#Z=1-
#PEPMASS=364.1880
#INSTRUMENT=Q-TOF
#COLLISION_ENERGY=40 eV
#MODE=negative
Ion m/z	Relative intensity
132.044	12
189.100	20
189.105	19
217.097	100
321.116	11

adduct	[M+HCOO]-
candidate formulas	C17H25N3O3 (+0.6 ppm), C10H25N9OS (-1.5 ppm), C10H22FN9O2 (+5.5 ppm), C13H21N9O (+9.1 ppm), C14H29N3O3S (-9.9 ppm); 16 CHNOPSFCl formulas within 10 ppm
formula	C17H25N3O3
smiles	N1(C(=O)NCc2cccc(C(=O)NC(C)C)c2)CCOC(C)C1
